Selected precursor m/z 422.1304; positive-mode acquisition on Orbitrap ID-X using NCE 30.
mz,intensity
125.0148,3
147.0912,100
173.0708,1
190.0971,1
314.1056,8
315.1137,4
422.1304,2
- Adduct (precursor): [M+H]+
- Formula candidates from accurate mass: C11H26ClFN7O3PS (+0.8 ppm), C20H24ClN3O3S (+1.0 ppm), C21H19F4N3S (-1.1 ppm), C14H24F4N3O3PS (+4.5 ppm); 100 CHNOPSFCl formulas within 5 ppm
- what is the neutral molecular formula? C20H24ClN3O3S
- Assign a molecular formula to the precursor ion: C20H25ClN3O3S+
- Loss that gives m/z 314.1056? C3H8O2S
- Tentative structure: CCCS(=O)(=O)N1CCCc2cc(NC(=O)NCc3ccc(Cl)cc3)ccc21
